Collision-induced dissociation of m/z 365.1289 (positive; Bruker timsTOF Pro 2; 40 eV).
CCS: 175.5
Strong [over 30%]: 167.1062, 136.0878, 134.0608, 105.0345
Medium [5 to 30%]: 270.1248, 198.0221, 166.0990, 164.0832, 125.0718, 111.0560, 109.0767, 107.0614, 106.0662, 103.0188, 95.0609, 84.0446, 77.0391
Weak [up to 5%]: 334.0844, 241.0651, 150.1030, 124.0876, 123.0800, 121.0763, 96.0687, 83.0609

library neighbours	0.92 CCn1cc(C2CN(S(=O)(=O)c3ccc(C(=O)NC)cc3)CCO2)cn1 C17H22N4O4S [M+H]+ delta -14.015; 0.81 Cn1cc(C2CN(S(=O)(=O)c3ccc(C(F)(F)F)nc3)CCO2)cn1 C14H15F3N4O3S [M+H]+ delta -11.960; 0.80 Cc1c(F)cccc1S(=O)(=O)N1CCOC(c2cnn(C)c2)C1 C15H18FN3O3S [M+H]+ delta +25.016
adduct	[M+H]+
candidate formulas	C13H27ClFO6P (-0.4 ppm), C14H14F2N8O2 (+2.3 ppm), C16H20N4O4S (+3.0 ppm), C11H25ClN2O9 (-8.9 ppm); 114 CHNOPSFCl formulas within 10 ppm
formula	C16H20N4O4S
fragments	164.0832 C8H10N3O+; 136.0878 C7H10N3+; 134.0608 C8H8NO+; 109.0767 C6H9N2+; 105.0345 C7H5O+
diagnostic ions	105.0345 = benzoyl
groups	amide, sulfonamide, benzene ring, morpholine, pyrazole
smiles	CNC(=O)c1ccc(S(=O)(=O)N2CCOC(c3cnn(C)c3)C2)cc1
